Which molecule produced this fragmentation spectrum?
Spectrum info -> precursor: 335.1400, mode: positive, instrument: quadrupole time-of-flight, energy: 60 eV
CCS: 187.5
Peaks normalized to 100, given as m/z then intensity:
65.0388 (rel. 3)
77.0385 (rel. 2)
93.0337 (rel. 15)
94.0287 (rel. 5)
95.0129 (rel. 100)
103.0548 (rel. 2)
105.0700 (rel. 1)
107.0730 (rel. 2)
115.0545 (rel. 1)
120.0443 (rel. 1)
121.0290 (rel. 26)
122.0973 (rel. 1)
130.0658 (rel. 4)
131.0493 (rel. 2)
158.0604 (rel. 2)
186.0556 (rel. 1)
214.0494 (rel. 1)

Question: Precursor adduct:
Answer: [M+H]+
Question: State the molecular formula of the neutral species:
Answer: C20H18N2O3
Question: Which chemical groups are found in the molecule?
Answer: amide, benzene ring, furan
Question: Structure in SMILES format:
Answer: O=C(Nc1ccc(C(=O)Nc2cc(C)ccc2C)cc1)c1ccco1
